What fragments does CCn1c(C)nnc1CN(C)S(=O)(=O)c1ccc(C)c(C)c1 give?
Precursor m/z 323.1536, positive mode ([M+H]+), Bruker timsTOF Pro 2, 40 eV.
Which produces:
```text
(70.066 45)
(77.039 48) (C6H5+)
(79.055 62)
(84.056 63) (C3H6N3+)
(96.056 86) (C4H6N3+)
(97.064 101)
(103.055 49) (C8H7+)
(105.070 999) (C8H9+)
(111.067 38)
(112.088 114) (C5H10N3+)
(124.087 649) (C6H10N3+)
(125.088 692)
(133.077 53)
(139.098 107) (C6H11N4+)
(153.114 64) (C7H13N4+)
(169.032 251) (C8H9O2S+)
```
Ion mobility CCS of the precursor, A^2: 178.4
